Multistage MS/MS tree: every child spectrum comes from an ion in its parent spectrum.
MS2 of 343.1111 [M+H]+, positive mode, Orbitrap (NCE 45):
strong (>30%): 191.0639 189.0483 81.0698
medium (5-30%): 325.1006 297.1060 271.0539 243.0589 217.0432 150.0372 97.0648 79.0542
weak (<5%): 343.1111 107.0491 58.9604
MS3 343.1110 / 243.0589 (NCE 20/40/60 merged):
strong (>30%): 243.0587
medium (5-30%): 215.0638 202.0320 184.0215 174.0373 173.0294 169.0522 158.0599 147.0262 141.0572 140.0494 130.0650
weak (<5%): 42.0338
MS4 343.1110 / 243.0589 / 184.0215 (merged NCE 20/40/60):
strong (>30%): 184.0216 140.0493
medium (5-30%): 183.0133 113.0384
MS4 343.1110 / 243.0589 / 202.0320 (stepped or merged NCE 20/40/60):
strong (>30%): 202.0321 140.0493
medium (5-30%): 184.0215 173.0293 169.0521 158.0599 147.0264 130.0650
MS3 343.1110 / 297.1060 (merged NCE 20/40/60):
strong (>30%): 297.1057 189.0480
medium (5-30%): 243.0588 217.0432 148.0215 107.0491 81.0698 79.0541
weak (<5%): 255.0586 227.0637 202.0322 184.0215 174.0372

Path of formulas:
C18H19N2O3S+, minus C5H8O2 gives C13H11N2OS+, minus C2H5NO gives C11H6NS+
C18H19N2O3S+, minus C5H8O2 gives C13H11N2OS+, minus C2H3N gives C11H8NOS+
C18H19N2O3S+, minus CH2O2 gives C17H17N2OS+
1. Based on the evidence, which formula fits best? C18H18N2O3S
2. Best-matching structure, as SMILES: Cc1nc(-c2ccc(NC(=O)C3CC=CCC3C(=O)O)cc2)cs1
3. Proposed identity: 6-{[4-(2-methyl-1,3-thiazol-4-yl)anilino]carbonyl}-3-cyclohexene-1-carboxylic acid
